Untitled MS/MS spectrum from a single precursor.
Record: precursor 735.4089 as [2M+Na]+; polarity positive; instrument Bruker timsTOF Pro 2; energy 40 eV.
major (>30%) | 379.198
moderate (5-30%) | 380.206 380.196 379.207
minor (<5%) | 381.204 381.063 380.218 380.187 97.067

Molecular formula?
C21H28N2O3
What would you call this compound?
N-[2-(3,4-dimethoxyphenyl)-2-(dimethylamino)ethyl]-3,5-dimethylbenzamide
Assigned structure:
COc1ccc(C(CNC(=O)c2cc(C)cc(C)c2)N(C)C)cc1OC
